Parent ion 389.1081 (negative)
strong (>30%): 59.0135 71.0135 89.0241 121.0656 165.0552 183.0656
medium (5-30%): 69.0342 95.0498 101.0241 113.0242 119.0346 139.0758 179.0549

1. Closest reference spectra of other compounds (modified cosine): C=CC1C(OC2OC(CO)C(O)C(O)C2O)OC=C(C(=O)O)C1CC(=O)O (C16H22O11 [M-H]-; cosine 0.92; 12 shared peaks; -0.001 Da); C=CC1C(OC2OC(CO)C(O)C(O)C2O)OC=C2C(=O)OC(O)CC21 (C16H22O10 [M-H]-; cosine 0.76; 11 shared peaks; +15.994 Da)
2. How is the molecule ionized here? [M-H]-
3. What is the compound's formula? C16H22O11
4. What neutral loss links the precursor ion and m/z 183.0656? C7H10O7
5. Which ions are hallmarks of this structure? 113.0242 = hexuronic-acid or hexose ring fragment; 59.0135 = acetate or sugar cross-ring ion
6. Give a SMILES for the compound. CC1OC(=O)CC2C(C(=O)O)=COC(OC3OC(CO)C(O)C(O)C3O)C12
7. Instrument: Orbitrap ID-X
8. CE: 30% (normalized)
